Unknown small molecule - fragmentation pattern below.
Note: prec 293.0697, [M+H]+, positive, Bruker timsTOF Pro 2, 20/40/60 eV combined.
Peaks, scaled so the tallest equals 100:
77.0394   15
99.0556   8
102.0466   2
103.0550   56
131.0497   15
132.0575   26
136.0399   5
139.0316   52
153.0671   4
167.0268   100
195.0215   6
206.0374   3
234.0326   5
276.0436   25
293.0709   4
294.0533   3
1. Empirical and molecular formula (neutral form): C14H13ClN2O3
2. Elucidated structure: Cc1oncc1NC(=O)C1COc2ccc(Cl)cc2C1
3. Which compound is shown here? 6-chloro-N-(5-methyl-1,2-oxazol-4-yl)-3,4-dihydro-2H-1-benzopyran-3-carboxamide
